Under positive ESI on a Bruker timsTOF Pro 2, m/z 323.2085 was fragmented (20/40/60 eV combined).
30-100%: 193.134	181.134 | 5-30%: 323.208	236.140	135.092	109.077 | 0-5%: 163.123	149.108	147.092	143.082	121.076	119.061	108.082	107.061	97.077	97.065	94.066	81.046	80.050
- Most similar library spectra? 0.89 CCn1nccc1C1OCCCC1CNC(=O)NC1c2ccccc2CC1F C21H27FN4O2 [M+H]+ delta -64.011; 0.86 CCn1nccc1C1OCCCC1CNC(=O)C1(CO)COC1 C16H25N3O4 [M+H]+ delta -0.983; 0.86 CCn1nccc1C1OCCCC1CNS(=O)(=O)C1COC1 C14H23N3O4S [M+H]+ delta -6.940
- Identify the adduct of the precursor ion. [M+H]+
- Formula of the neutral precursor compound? C16H26N4O3
- Propose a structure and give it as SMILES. CCn1nccc1C1OCCCC1CNC(=O)NC1CCOC1
